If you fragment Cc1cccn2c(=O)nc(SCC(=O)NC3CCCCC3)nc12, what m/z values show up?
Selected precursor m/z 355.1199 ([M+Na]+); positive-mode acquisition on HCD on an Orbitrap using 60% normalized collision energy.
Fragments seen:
+++ 30-100%: m/z 114.0910 [C6H12NO+]
++ 5-30%: m/z 56.0493 [C3H6N+]	167.0272
